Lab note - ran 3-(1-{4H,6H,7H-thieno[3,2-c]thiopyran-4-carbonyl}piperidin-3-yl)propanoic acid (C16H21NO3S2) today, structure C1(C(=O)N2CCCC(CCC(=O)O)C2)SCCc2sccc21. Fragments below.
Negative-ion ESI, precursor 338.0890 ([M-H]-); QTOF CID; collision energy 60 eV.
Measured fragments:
pk 120.043 7
pk 121.013 18
pk 138.092 8
pk 147.998 7
pk 149.006 26
pk 154.999 8
pk 156.103 100
pk 164.984 9
pk 176.016 11
pk 179.972 15
pk 180.977 16
pk 212.051 8
CCS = 180.8
